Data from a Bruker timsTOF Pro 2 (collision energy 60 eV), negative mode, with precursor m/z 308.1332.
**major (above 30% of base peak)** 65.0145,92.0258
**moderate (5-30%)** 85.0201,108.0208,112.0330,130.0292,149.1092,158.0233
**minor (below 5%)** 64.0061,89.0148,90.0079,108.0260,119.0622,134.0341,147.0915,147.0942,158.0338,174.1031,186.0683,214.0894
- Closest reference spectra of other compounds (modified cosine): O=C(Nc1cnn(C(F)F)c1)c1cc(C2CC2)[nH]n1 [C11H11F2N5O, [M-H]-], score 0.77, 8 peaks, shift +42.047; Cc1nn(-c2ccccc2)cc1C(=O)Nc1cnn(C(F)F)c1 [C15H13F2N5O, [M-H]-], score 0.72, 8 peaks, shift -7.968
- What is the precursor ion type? [M-H]-
- Neutral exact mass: 309.1401
- What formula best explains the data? C14H17F2N5O
- Proposed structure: O=C(Nc1cnn(C(F)F)c1)c1cc(C2CCCCC2)n[nH]1
- Proper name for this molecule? 3-cyclohexyl-N-[1-(difluoromethyl)-1H-pyrazol-4-yl]-1H-pyrazole-5-carboxamide
